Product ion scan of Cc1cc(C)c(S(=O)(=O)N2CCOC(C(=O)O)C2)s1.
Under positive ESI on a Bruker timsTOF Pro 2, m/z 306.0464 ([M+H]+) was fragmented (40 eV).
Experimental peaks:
tall (over 30%)	127.0216, 111.0269, 99.0269, 174.9888
medium (5 to 30%)	77.0391, 86.0606, 78.0464, 67.0550
